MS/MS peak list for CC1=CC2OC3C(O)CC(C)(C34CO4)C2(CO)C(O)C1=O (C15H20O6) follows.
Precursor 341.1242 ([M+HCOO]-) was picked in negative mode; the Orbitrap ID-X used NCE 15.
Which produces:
44.9978 | 100; 265.1068 | 11 "C14H17O5-"; 295.1172 | 6 "C15H19O6-"; 341.1221 | 16
